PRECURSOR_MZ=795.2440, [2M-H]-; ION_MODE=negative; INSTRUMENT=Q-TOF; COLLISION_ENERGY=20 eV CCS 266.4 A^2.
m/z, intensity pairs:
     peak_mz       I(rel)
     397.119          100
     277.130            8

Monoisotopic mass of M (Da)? 398.1260
Which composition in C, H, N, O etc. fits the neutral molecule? C16H22N4O6S
Major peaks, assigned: 397.119 C16H21N4O6S-
